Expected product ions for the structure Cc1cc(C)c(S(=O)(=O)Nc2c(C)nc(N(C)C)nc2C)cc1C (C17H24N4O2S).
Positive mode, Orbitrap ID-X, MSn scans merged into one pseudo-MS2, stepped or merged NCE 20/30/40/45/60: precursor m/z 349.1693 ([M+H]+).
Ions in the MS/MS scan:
mz = { 54.0338, 95.0603, 96.0682, 123.0791, 134.0713, 151.0978, 166.1214, 349.1690 };
height = { 9, 29, 9, 8, 10, 18, 100, 40 };
ann = ["", "", "", "C6H9N3+", "C7H8N3+", "C7H11N4+", "C8H14N4+", "C17H25N4O2S+"]
